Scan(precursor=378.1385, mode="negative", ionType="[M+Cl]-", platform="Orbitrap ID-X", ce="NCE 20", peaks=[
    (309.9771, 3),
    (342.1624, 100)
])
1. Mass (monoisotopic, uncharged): 343.1696
2. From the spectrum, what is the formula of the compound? C19H22FN3O2
3. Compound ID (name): 2-[4-(4-fluorophenyl)-1-piperazinyl]-N-(2-hydroxy-5-methylphenyl)acetamide
4. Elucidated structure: Cc1ccc(O)c(NC(=O)CN2CCN(c3ccc(F)cc3)CC2)c1
